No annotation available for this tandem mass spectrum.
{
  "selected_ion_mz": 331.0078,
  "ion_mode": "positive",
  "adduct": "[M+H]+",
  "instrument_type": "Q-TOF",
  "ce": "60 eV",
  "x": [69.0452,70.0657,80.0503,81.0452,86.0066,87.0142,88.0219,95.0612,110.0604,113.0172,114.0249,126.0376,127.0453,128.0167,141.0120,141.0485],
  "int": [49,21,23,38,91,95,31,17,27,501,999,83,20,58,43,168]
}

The [M+H]+ assignment implies a neutral mass of 331.0078 - 1.0073 = 330.0005 Da.
Mass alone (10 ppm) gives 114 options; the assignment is C13H12Cl2N2O2S, error +2.6 ppm, RDBE 8.
Formulas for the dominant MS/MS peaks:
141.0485 C6H9N2S+, loss of C7H4Cl2O2
141.0120 C5H5N2OS+, loss of C8H8Cl2O
114.0249 C4H6N2S+, loss of C9H7Cl2O2
113.0172 C4H5N2S+, loss of C9H8Cl2O2
86.0066 C3H4NS+, loss of C10H9Cl2NO2
Matched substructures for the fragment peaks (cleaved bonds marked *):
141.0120 *C(=O)Nc1scnc1C
114.0249 *Nc1scnc1C
113.0172 *Nc1scnc1C
86.0066 *c1ncsc1*
Output: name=2-(2,4-dichlorophenoxy)-N-(4-methyl-1,3-thiazol-5-yl)propanamide; formula=C13H12Cl2N2O2S; smiles=C(C)(Oc1ccc(Cl)cc1Cl)C(=O)Nc1scnc1C
